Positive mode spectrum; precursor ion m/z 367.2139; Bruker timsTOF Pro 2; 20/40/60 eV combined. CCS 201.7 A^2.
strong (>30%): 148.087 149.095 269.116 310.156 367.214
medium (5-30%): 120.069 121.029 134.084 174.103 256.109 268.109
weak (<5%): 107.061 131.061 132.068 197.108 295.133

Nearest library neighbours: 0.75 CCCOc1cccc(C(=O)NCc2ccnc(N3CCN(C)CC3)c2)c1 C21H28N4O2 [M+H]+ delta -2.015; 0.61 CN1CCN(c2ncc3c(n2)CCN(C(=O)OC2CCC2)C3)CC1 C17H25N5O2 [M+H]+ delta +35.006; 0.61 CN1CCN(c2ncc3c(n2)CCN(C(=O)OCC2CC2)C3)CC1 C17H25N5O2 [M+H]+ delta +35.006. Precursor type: [M+H]+. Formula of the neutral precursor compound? C21H26N4O2. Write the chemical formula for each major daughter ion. 310.156 C18H20N3O2+, 269.116 C15H15N3O2+, 268.109 C15H14N3O2+, 256.109 C14H14N3O2+, 174.103 C10H12N3+, 148.087 C8H10N3+, 121.029 C7H5O2+, 120.069 C7H8N2+. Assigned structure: C=CCOc1ccc(C(=O)NCc2ccnc(N3CCN(C)CC3)c2)cc1.
